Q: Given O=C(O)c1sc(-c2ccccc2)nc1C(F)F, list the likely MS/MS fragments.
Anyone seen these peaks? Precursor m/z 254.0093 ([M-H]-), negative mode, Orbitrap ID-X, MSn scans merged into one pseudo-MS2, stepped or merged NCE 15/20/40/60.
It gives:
intense [>30%]: 86.9709, 106.9771, 210.0189 [C10H6F2NS-]
